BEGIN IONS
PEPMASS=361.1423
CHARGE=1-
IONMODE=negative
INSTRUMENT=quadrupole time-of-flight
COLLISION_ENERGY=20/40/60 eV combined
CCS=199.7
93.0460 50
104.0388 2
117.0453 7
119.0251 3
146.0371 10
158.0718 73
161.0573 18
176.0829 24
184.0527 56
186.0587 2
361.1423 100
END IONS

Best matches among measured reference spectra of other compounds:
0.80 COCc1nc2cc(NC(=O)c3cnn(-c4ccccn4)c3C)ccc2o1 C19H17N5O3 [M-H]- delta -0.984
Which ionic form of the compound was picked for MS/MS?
[M-H]-
What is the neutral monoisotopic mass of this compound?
362.1491
Possible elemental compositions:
C15H29ClF2O3S (+0.5 ppm), C19H18N6O2 (+1.2 ppm), C19H23FN2O2S (+8.7 ppm); 88 CHNOPSFCl formulas within 10 ppm
Neutral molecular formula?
C19H18N6O2
Major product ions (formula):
184.0527 C10H6N3O-; 176.0829 C9H10N3O-; 158.0718 C9H8N3-; 117.0453 C7H5N2-; 93.0460 C5H5N2-
Product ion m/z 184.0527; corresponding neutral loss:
C9H11N3O
Give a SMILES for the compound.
Cc1c(C(=O)Nc2ccc3oc(N(C)C)nc3c2)cnn1-c1ccccn1
